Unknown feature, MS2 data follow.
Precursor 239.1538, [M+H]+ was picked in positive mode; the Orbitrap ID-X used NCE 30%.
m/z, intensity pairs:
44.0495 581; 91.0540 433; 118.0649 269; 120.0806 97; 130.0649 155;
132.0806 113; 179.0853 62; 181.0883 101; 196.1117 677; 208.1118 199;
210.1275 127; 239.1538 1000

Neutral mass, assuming [M+H]+: 239.1538 - 1.0073 = 238.1465 Da.
3 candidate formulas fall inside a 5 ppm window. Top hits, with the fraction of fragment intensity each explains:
C6H16F2N8 -0.3 ppm, 100%
C8H22N4O2S +0.7 ppm, 21%
C16H18N2 -2.0 ppm, 100%
Parsimony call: C16H18N2 (-2.0 ppm, RDBE 9) beats C6H16F2N8, which covers the fragments equally but needs more heteroatom kinds.
My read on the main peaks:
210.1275 C15H16N+, loss of CH3N
208.1118 C15H14N+, loss of methylamine (CH5N)
196.1117 C14H14N+, loss of C2H5N
130.0649 C9H8N+, loss of C7H11N
118.0649 C8H8N+, loss of C8H11N
91.0540 C7H7+, loss of C9H12N2; benzyl/tropylium
44.0495 C2H6N+, loss of C14H13N
For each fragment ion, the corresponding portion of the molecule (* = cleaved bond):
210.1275 *Cc1c(N)cccc1C(C*)c1ccccc1
130.0649 *C(CN(*)C)c1ccccc1
91.0540 *C(*)c1ccccc1
What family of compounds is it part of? Tetrahydroisoquinolines / 4-phenyltetrahydroisoquinolines
Structure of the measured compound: Nomifensine, C16H18N2, CN1Cc2c(N)cccc2C(c2ccccc2)C1.
A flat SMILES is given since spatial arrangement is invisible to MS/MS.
